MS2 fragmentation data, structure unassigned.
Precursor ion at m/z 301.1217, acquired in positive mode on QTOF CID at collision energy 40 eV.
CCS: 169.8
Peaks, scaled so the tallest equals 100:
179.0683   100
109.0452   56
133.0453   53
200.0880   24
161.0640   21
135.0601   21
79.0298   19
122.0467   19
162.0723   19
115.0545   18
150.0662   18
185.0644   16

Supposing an [M+H]+ ion, M works out to 301.1217 - 1.0073 = 300.1144 Da.
Only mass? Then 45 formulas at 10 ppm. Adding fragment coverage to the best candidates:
C11H14F2N6O2 -0.7 ppm, 100%
C12H18FN4O2P -2.4 ppm, 100%
C14H13FN6O +3.1 ppm, 100%
C11H17FN6OS -8.1 ppm, 96%
Candidates C14H13FN6O and C11H14F2N6O2 share identical fragment coverage; final call C14H13FN6O (+3.1 ppm, RDBE 11).
Annotated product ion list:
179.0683 C6H7N6O+, loss of C8H7F
161.0640 C10H8FN+, loss of C4H6N5O
135.0601 C9H8F+, loss of C5H6N6O
133.0453 C9H6F+, loss of C5H8N6O
109.0452 C7H6F+, loss of C7H8N6O; fluorobenzyl
Which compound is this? 5-(4-fluorophenyl)-1-{[1,2,3,4]tetrazolo[1,5-b]pyridazin-6-yl}pyrrolidin-3-ol, C14H13FN6O, SMILES OC1CC(c2ccc(F)cc2)N(c2ccc3nnnn3n2)C1.
